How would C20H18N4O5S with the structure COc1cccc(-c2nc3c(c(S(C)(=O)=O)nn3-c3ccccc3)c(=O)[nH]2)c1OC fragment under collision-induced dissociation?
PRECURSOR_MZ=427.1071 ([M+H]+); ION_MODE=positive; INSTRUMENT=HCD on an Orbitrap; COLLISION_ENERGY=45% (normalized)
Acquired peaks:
158.0714 [6%]
186.0665 [89%]
276.1011 [5%]
303.0885 [8%]
304.0963 [5%]
305.1049 [4%]
315.0883 [14%]
331.0831 [73%]
333.0988 [100%]
369.0656 [8%]
382.0737 [4%]
383.0813 [8%]
397.0612 [4%]
411.0764 [6%]
412.0845 [4%]
427.1080 [10%]
